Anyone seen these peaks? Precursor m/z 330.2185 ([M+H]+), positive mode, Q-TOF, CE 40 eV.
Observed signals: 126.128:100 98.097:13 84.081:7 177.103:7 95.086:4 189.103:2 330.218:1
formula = C19H27N3O2
name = 2-(2-ethylpiperidin-1-yl)-N-[3-(2-oxopyrrolidin-1-yl)phenyl]acetamide
smiles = CCC1CCCCN1CC(=O)Nc1cccc(N2CCCC2=O)c1
